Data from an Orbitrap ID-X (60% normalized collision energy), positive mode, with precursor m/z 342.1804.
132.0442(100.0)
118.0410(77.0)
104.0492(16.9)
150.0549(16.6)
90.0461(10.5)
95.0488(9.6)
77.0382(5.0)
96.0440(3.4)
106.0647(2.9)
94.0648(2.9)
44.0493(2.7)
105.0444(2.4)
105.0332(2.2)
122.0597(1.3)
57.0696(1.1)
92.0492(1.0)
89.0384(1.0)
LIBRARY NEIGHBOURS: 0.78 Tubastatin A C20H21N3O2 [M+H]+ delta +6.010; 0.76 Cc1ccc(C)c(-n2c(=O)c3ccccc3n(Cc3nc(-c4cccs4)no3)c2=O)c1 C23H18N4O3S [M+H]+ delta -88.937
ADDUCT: [M+H]+
NEUTRAL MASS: 341.1739
CANDIDATE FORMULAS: C13H24N7O2P (+0.6 ppm), C14H32ClN3S2 (+1.5 ppm), C17H25F2N3S (-1.8 ppm), C19H23N3O3 (-2.4 ppm); 20 CHNOPSFCl formulas within 5 ppm
FORMULA: C19H23N3O3
DIAGNOSTIC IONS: 105.0332 = benzoyl, 77.0382 = phenyl
CLASS: Benzenoids > Benzene and substituted derivatives > N-phenylureas
SMILES: CCCCN(Cc1ccc(C(=O)NO)cc1)C(=O)Nc1ccccc1
NAME: Nexturastat A
